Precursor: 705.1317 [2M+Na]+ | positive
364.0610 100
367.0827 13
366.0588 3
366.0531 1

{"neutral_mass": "341.0709", "formula": "C13H15F4NO3S", "rdbe": "5", "instrument": "Bruker timsTOF Pro 2", "collision_energy": "20 eV", "ccs": "246.8"}
